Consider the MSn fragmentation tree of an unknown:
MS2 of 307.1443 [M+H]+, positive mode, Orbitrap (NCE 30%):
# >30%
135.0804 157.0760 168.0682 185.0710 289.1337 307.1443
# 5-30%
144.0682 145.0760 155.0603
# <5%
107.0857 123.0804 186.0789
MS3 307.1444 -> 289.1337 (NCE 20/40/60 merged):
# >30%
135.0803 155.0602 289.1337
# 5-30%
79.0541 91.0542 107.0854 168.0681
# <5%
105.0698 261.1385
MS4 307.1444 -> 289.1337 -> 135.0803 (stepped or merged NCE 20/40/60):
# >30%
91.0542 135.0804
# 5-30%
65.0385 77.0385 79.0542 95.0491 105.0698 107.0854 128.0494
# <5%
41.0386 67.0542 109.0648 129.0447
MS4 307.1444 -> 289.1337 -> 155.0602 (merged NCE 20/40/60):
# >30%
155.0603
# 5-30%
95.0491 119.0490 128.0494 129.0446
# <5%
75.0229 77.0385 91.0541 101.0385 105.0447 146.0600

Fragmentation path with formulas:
C19H19N2O2+ -(H2O)-> C19H17N2O+ -(C10H6N2)-> C9H11O+
C19H19N2O2+ -(H2O)-> C19H17N2O+ -(C9H10O)-> C10H7N2+
1. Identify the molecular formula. C19H18N2O2
2. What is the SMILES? Cc1cc(C)cc(OCC(=O)Nc2cccc3cccnc23)c1
